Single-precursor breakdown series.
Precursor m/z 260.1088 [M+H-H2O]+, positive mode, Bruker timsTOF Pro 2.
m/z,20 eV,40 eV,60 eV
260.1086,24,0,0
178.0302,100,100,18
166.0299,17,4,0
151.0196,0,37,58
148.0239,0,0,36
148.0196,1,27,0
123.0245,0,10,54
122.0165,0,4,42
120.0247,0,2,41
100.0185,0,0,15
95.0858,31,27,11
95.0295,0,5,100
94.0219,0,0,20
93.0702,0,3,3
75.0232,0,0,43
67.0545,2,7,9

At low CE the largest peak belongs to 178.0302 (C9H5FNO2+); by high CE, 95.0295 (C6H4F+) is largest.
Question: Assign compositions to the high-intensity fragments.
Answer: 178.0302 C9H5FNO2+; 166.0299 C8H5FNO2+; 151.0196 C8H4FO2+; 148.0196 C8H3FNO+; 123.0245 C7H4FO+; 122.0165 C7H3FO+; 120.0247 C7H3FN+; 100.0185 C7H2N+
Question: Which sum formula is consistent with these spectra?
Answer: C15H16FNO3
Question: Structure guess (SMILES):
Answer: O=C1c2ccc(F)cc2C(=O)N1CC1(O)CCCCC1
